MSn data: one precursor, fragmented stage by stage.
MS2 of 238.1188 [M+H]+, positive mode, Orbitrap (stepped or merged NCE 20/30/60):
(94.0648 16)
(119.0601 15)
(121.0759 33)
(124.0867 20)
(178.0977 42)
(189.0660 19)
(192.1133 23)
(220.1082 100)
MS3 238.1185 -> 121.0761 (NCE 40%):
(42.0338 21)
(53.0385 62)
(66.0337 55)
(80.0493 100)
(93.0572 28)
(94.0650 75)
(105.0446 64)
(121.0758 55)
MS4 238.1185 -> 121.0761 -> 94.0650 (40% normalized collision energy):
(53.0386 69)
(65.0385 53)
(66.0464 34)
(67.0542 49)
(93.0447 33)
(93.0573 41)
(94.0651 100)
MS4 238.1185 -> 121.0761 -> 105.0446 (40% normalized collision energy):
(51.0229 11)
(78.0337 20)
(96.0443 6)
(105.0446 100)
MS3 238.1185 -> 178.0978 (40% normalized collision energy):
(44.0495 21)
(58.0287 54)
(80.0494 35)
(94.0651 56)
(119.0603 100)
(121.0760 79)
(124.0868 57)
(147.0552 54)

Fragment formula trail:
C11H16N3O3+ -(C4H7NO3)-> C7H9N2+ -(CHN)-> C6H8N+
C11H16N3O3+ -(C4H7NO3)-> C7H9N2+ -(CH4)-> C6H5N2+
C11H16N3O3+ -(C2H4O2)-> C9H12N3O+
{"formula": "C11H15N3O3", "smiles": "CN1C(=O)CCC(C(=O)O)C1c1cnn(C)c1"}
